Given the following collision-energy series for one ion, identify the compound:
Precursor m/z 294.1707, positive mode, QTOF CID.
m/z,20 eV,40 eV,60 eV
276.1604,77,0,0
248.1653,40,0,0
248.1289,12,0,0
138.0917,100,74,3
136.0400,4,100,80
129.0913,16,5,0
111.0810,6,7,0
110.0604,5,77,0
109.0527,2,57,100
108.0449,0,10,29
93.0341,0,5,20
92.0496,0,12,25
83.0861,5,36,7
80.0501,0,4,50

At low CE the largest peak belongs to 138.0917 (C8H12NO+); by high CE, 109.0527 (C6H7NO+) is largest.
1. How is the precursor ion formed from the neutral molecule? [M+H]+
2. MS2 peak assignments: 276.1604 C16H22NO3+; 248.1653 C15H22NO2+; 248.1289 C14H18NO3+; 138.0917 C8H12NO+; 136.0400 C7H6NO2+; 129.0913 C7H13O2+; 110.0604 C6H8NO+; 109.0527 C6H7NO+
3. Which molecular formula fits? C16H23NO4
4. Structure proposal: c1ccc(NC(=O)CC(C)(C(=O)O)C(C)C)c(OCC)c1
5. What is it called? 2-{[(2-ethoxyphenyl)carbamoyl]methyl}-2,3-dimethylbutanoic acid
